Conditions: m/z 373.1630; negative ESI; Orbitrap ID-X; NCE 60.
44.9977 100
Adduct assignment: [M+HCOO]-. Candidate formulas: C16H20N6O2 (+0.1 ppm), C13H24ClF3N4 (+1.9 ppm), C13H29FN2O2S2 (-2.0 ppm); 22 CHNOPSFCl formulas within 5 ppm. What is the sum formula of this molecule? C16H20N6O2. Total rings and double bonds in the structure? 10. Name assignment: N-ethyl-4-[3-(1H-1,2,3-triazol-1-yl)benzoyl]piperazine-1-carboxamide. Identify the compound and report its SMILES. CCNC(=O)N1CCN(C(=O)c2cccc(-n3ccnn3)c2)CC1.
